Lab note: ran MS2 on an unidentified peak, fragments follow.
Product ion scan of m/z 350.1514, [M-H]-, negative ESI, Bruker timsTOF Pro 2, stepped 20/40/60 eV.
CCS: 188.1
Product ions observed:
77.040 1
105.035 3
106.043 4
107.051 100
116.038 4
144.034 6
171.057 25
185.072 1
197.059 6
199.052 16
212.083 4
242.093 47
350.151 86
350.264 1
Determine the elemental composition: C20H21N3O3. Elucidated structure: Cc1ccc(OCCNC(=O)CCc2nc3ccccc3c(=O)[nH]2)cc1.
